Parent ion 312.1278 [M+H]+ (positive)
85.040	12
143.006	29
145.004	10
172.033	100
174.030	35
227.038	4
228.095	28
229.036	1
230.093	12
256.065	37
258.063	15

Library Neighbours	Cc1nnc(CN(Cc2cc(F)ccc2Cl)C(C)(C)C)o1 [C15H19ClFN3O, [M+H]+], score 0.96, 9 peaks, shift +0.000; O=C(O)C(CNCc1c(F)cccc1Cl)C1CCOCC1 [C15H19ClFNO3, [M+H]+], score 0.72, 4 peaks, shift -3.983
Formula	C15H19ClFN3O
Precursor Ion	C15H20ClFN3O+
Groups	tertiary amine; benzene ring; aryl fluoride; aryl chloride
Name	tert-butyl[(4-chloro-2-fluorophenyl)methyl][(5-methyl-1,3,4-oxadiazol-2-yl)methyl]amine
Smiles	Cc1nnc(CN(Cc2ccc(Cl)cc2F)C(C)(C)C)o1
Instrument	Bruker timsTOF Pro 2
Collision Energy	20 eV
Ccs	165.3
